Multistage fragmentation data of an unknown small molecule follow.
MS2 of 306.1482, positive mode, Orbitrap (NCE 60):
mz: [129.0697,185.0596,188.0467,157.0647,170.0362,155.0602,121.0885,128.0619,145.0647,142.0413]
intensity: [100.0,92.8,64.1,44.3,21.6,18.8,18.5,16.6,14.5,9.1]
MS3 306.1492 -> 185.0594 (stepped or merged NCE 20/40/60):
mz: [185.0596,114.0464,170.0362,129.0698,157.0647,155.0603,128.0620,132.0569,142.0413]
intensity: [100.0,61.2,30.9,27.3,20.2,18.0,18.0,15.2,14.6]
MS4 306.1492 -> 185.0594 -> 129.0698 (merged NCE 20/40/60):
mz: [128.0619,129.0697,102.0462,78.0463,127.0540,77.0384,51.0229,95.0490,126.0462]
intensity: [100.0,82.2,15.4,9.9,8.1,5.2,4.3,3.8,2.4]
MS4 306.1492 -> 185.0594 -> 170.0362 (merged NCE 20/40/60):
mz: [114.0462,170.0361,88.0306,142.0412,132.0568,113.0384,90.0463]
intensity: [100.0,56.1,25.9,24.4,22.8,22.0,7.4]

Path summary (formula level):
C20H20NO2+ -(C8H11N)-> C12H9O2+ -(C2O2)-> C10H9+
C20H20NO2+ -(C8H11N)-> C12H9O2+ -(CH3)-> C11H6O2+
Adduct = [M+H]+
Formula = C20H19NO2
Smiles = COc1c(C(=O)Nc2ccc(C)cc2C)ccc2ccccc12
